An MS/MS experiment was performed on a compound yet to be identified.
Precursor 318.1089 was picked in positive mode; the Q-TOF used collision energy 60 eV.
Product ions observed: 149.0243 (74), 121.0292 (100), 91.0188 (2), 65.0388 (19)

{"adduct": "[M+H]+", "formula": "C15H15N3O5", "smiles": "Cc1nnc(C2COCCN2C(=O)c2ccc3c(c2)OCO3)o1", "name": "4-(1,3-dioxaindane-5-carbonyl)-3-(5-methyl-1,3,4-oxadiazol-2-yl)morpholine"}
